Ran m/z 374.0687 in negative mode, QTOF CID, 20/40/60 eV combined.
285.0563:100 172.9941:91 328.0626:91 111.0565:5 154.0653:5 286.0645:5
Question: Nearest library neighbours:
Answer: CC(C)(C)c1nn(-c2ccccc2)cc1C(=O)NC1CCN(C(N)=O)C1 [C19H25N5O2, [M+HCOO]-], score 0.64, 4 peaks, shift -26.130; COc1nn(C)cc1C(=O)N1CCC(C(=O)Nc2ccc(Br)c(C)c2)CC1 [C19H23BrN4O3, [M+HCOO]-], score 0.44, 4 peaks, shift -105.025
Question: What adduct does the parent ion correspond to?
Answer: [M+HCOO]-
Question: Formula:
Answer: C14H17Cl2N3O2
Question: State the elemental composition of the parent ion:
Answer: C15H18Cl2N3O4-
Question: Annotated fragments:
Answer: 328.0626 C14H16Cl2N3O2-, 285.0563 C13H15Cl2N2O-, 172.9941 C8H7Cl2-
Question: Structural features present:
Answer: amide, urea, benzene ring, pyrrolidine, aryl chloride
Question: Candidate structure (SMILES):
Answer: CC(C(=O)NC1CCN(C(N)=O)C1)c1ccc(Cl)c(Cl)c1
